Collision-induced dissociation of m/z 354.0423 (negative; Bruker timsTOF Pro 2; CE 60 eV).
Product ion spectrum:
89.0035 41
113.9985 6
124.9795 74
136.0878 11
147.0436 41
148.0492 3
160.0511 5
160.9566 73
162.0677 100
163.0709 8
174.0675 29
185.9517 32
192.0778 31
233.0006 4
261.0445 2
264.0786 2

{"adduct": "[M-H]-", "neutral_mass": "355.0490", "fragments": "185.9517 C7H2Cl2NO-, 162.0677 C8H8N3O-, 160.9566 C6H3Cl2O-, 124.9795 C6H2ClO-, 89.0035 C6HO-", "formula": "C15H15Cl2N3O3", "smiles": "O=C(Nc1cc(C2CCOCC2)[nH]n1)c1c(O)cc(Cl)cc1Cl"}
